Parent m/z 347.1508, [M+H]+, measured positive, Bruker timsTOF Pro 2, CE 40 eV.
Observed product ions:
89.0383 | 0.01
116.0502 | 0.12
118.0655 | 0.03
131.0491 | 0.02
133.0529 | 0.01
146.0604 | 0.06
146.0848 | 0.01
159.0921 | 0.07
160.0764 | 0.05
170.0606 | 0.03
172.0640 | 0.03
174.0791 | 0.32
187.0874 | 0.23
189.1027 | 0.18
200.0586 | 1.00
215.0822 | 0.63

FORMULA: C20H18N4O2
NAME: N-[(3-cyanophenyl)methyl]-3-(2-methoxyphenyl)-1-methyl-1H-pyrazole-4-carboxamide
SMILES: COc1ccccc1-c1nn(C)cc1C(=O)NCc1cccc(C#N)c1
